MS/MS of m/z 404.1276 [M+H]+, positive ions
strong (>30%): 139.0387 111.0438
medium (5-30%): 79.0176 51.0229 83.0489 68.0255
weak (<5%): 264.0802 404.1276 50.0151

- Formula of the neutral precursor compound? C19H21N3O5S
- Major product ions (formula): 139.0387 C7H7O3+; 111.0438 C6H7O2+; 83.0489 C5H7O+; 79.0176 C5H3O+; 51.0229 C4H3+
- SMILES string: c1(=O)c2c(SCc3ccc(C(=O)OC)o3)c(CCC)cnc2n(C)c(=O)n1C
- MS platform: Orbitrap ID-X, MSn scans merged into one pseudo-MS2
- Energy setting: NCE 15/20/40/60 merged
